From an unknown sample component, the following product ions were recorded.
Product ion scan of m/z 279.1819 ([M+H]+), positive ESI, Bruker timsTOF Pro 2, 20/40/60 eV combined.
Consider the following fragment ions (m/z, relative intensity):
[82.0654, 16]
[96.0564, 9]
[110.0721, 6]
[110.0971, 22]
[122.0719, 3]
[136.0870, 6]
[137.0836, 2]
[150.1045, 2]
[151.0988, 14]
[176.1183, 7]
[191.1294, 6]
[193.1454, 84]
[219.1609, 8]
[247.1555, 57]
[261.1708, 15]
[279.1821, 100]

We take [M+H]+, so the intact neutral weighs 279.1819 - 1.0073 = 278.1746 Da.
Neutral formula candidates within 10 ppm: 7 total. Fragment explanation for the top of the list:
C14H22N4O2 +1.2 ppm, 100%
C12H27N2O3P -4.7 ppm, 98%
C13H27ClN2O2 -5.3 ppm, 73%
The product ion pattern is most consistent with C14H22N4O2 (mass error +1.2 ppm, RDBE 6).
Working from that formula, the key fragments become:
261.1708 C14H21N4O+, loss of water (H2O)
247.1555 C13H19N4O+, loss of methanol (CH4O)
193.1454 C10H17N4+, loss of C4H6O2
110.0971 C7H12N+, loss of C7H11N3O2
82.0654 C5H8N+, loss of C9H15N3O2
Which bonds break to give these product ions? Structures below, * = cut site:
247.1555 *C(C)C(=O)N1CCC(c2nncn2C2CC2)CC1
193.1454 *N1CCC(c2nncn2C2CC2)CC1
82.0654 *C1CCN(*)CC1
ID: COC(C)C(=O)N1CCC(c2nncn2C2CC2)CC1  FORMULA: C14H22N4O2
